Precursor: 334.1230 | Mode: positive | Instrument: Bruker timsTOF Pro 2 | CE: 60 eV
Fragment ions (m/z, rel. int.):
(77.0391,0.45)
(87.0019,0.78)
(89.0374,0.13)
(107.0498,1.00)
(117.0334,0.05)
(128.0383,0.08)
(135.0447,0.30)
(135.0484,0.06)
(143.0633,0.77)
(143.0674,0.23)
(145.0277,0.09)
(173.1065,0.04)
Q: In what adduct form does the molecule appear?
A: [M+H]+
Q: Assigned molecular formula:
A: C16H19N3O3S
Q: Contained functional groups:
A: carboxylic acid, amide, benzene ring
Q: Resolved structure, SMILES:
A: O=C(Cc1ccc(C(=O)O)cc1)NCc1nnc(C(C)(C)C)s1
